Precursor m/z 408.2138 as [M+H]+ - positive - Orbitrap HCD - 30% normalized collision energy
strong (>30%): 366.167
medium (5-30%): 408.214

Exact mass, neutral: 407.2070. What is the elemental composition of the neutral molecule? C21H25N7O2. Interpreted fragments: 366.167 C18H20N7O2+. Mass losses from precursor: C3H6 (propene) to 366.167. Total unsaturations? 13. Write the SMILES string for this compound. Cc1nnc2ccc(N3CC4CN(C(=O)c5ccc(OC(C)C)nc5)CC4C3)nn12.
